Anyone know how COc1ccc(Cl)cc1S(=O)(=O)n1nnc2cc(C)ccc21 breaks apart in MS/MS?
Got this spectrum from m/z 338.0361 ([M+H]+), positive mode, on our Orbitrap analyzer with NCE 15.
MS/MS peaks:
INTENSE [over 30%] at m/z 188.977; 204.972; 222.983.
MODERATE [5 to 30%] at m/z 113.015; 158.967; 338.036.
FAINT [up to 5%] at m/z 141.010; 157.005; 211.100; 240.994; 295.007.
